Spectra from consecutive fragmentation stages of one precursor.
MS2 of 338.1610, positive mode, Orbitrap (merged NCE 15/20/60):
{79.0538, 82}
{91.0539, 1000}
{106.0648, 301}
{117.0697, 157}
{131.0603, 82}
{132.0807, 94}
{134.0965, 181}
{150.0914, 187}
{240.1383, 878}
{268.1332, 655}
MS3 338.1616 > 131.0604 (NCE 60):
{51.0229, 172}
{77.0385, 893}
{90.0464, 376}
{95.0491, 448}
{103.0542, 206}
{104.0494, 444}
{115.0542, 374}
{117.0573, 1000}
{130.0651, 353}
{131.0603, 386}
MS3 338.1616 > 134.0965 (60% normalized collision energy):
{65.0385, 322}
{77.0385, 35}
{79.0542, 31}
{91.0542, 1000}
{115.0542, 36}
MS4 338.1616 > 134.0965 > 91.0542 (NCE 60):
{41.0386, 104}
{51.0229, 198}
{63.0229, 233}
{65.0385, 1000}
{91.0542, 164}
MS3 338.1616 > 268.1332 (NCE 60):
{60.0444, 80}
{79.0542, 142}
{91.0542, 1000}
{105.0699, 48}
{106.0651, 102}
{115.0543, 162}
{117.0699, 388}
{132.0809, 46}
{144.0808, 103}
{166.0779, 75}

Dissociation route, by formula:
C18H20N5O2+ -(C9H8N4O2)-> C9H12N+ -(C2H5N)-> C7H7+
C18H20N5O2+ -(CH2N4)-> C17H18NO2+
1. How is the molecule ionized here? [M+H]+
2. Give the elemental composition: C18H19N5O2
3. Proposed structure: O=C(NC(CO)Cc1ccccc1)C(c1ccccc1)n1cnnn1
